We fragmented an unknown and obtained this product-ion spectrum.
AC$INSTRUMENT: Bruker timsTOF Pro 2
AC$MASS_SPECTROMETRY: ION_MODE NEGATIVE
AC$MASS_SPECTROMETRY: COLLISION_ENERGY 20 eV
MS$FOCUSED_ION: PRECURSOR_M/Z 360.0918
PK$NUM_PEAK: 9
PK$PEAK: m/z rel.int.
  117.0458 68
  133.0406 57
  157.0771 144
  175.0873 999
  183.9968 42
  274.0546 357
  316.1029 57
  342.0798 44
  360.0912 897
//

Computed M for [M-H]-: 360.0918 + 1.0073 = 361.0991
98 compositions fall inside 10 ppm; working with C18H17ClFN3O2 (-0.7 ppm; RDBE 11).
Assign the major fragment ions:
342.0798 C18H14ClFN3O-, loss of water (H2O)
316.1029 C17H16ClFN3-, loss of CO2
274.0546 C14H10ClFN3-, loss of C4H6O2
175.0873 C10H11N2O-, loss of C8H5ClFNO
157.0771 C10H9N2-, loss of C8H7ClFNO2
133.0406 C7H5N2O-, loss of C11H11ClFNO
117.0458 C7H5N2-, loss of C11H11ClFNO2
Candidate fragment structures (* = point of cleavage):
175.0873 *N1c2ccccc2NC(=O)C1(C)C
Confirmed: CC1(C)C(=O)Nc2ccccc2N1C(=O)CNc1ccc(F)c(Cl)c1 (C18H17ClFN3O2).
